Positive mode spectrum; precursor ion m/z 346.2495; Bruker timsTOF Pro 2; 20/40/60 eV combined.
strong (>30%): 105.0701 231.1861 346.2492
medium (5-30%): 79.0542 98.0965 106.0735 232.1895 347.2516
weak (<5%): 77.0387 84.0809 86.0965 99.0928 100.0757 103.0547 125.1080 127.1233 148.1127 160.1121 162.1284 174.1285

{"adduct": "[M+H]+", "formula": "C20H31N3O2", "smiles": "Cc1ccccc1CN1CCCN(C(C)C(=O)N2CCOCC2)CC1"}
